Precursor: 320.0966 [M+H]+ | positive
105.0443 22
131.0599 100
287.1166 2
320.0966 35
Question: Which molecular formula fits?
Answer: C17H13N5S
Question: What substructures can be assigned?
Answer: thioether; pyridine; imidazole
Question: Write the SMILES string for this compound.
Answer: c1cncc(-c2ccc(SCc3cn4ccccc4n3)nn2)c1
Question: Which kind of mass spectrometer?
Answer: Orbitrap ID-X
Question: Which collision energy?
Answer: stepped or merged NCE 20/30/60
